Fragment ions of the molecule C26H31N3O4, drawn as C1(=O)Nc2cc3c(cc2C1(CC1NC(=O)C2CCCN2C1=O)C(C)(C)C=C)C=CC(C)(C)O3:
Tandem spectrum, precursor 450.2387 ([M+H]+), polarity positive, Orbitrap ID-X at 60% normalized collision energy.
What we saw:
{70.0651, 25}
{112.0268, 3}
{126.0788, 3}
{137.0711, 2}
{153.0661, 5}
{154.0738, 100}
{200.0710, 9}
{212.0712, 4}
{228.1026, 3}
{348.1341, 3}
